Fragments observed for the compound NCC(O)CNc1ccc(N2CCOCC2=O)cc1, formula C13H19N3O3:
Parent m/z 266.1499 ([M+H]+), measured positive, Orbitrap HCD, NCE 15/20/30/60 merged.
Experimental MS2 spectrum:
[
(266.1498, 999) "C13H20N3O3+"
(205.0971, 439) "C11H13N2O2+"
(231.1127, 101) "C13H15N2O2+"
(249.1233, 93) "C13H17N2O3+"
(74.0599, 86) "C3H8NO+"
(147.0915, 73) "C9H11N2+"
(130.0651, 65) "C9H8N+"
(56.0494, 59) "C3H6N+"
]
